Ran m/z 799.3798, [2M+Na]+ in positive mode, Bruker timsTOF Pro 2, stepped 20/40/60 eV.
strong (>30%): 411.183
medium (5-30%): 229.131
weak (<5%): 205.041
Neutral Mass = 388.1933
Formula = C20H28N4O2S
Rdbe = 9
Groups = aniline nitrogen, urea, benzene ring, piperazine, thiazole
Smiles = CCOc1ccccc1N1CCN(C(=O)NCCc2ncc(CC)s2)CC1
